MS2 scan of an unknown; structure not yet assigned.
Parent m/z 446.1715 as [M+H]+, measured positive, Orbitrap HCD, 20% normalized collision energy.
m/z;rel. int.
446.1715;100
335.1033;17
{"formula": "C20H26F3N3O3S", "smiles": "C1CN(S(=O)(=O)c2ccccc2C(F)(F)F)CCCN1C1CCN(CC2CC2)C1=O"}
